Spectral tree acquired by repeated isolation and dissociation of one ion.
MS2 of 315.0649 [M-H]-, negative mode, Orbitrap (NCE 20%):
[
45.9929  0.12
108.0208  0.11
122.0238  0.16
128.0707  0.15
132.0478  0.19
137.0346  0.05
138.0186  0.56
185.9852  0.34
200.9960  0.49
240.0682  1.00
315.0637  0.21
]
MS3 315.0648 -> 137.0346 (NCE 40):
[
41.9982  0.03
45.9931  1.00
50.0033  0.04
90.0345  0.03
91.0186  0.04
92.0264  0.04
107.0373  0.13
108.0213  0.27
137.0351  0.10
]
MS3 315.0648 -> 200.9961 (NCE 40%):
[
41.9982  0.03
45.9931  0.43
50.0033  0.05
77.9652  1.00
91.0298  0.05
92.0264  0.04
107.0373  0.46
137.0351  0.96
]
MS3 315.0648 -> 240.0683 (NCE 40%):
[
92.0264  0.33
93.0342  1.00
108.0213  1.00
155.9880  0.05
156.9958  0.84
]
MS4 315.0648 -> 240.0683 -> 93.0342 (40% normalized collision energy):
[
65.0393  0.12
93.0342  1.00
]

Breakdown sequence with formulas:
C12H15N2O6S- -(C6H10O2)-> C6H5N2O4S-
C12H15N2O6S- -(CHNO3)-> C11H14NO3S- -(C5H9NO2S)-> C6H5O-
1. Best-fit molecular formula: C12H16N2O6S
2. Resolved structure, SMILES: CC(C)CC(NS(=O)(=O)c1ccccc1[N+](=O)[O-])C(=O)O
